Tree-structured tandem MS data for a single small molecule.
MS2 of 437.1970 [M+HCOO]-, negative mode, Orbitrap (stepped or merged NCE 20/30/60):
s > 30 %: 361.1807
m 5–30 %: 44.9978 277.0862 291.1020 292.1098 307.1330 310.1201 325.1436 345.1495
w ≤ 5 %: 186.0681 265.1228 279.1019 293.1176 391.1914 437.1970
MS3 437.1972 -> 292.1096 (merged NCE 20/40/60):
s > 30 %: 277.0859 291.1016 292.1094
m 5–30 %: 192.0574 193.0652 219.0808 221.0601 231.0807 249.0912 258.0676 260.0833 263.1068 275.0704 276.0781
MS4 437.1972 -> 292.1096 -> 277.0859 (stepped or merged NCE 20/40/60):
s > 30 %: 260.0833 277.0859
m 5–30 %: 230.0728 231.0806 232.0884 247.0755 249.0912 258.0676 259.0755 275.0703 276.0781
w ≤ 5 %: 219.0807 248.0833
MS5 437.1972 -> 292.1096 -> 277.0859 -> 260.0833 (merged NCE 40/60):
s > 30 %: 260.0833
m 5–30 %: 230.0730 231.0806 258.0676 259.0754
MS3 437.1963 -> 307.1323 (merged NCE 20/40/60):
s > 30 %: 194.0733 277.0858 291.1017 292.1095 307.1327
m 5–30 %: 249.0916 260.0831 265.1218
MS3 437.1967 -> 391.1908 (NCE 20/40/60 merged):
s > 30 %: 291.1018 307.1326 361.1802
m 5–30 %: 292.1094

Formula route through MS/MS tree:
C23H30FO7- -(C4H14FO4)-> C19H16O3- -(CH3)-> C18H13O3- -(HO)-> C18H12O2-
C23H30FO7- -(C3H11FO4)-> C20H19O3-
C23H30FO7- -(CH2O2)-> C22H28FO5-
{"formula": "C22H29FO5", "smiles": "CC1CC2C3CCC4=CC(=O)C=CC4(C)C3(F)C(O)CC2(C)C1(O)C(=O)CO"}
